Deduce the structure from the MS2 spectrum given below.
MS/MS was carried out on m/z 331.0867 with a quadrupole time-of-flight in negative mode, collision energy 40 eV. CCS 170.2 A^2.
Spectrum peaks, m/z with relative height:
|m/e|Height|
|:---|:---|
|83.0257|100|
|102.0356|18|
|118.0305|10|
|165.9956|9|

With [M-H]- as the ion type, we get M = 331.0867 + 1.0073 = 332.0940.
Mass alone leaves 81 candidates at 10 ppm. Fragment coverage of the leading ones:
C15H16N4O3S -1.0 ppm, 100%
C9H15F3N4O6 -1.2 ppm, 100%
C12H14F2N4O5 +2.3 ppm, 100%
C17H17ClN2O3 +3.6 ppm, 100%
Spectrum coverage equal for C15H16N4O3S and C9H15F3N4O6. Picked C15H16N4O3S, -1.0 ppm, RDBE 10.
Main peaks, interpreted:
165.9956 C7H4NO2S-, loss of C8H11N3O
118.0305 C7H4NO-, loss of C8H11N3O2S
102.0356 C7H4N-, loss of C8H11N3O3S
83.0257 C3H3N2O-, loss of C12H12N2O2S
Substructures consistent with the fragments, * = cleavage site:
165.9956 *S(=O)(=O)c1ccc(C#N)cc1
102.0356 *c1ccc(C#N)cc1
83.0257 *c1noc(C)n1
Result: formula C15H16N4O3S, SMILES Cc1nc(C2(NS(=O)(=O)c3ccc(C#N)cc3)CCCC2)no1
